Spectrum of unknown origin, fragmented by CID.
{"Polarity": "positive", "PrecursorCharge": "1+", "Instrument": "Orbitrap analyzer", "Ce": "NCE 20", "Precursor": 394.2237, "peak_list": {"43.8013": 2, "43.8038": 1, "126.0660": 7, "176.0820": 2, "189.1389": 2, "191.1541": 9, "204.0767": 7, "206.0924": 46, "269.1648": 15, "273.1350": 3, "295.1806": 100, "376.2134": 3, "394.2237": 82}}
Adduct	[M+H]+
Precursor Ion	C22H28N5O2+
Fragments	273.1350 C14H17N4O2+, 206.0924 C10H12N3O2+, 204.0767 C10H10N3O2+, 191.1541 C12H19N2+
Formula	C22H27N5O2
Rdbe	12
Groups	amide; tertiary amine; benzene ring; piperazine; pyrazole; pyrimidine
Smiles	Cc1nc2cc(=O)[nH]n2c(C)c1CC(=O)N1CCN(CCc2ccccc2)CC1
